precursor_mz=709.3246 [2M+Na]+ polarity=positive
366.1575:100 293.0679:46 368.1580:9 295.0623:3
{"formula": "C14H25N5O3S", "fragments": "293.0679 C10H14N4NaO3S+", "name": "3-[(diethylsulfamoyl)amino]-1-(1-ethyl-1H-pyrazol-5-yl)piperidin-2-one", "smiles": "CCN(CC)S(=O)(=O)NC1CCCN(c2ccnn2CC)C1=O", "instrument": "Bruker timsTOF Pro 2", "collision_energy": "40 eV", "ccs": "250.9"}
